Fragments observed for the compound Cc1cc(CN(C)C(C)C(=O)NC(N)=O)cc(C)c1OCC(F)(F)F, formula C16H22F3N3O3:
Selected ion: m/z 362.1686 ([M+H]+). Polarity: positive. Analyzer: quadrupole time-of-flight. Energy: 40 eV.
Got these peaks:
≤ 5 %: 106.0778
5–30 %: 134.0729
> 30 %: 217.0838
CCS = 181.9
